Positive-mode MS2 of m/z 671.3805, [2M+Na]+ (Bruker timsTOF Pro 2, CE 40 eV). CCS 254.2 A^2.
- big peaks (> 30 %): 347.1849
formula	C19H24N4O
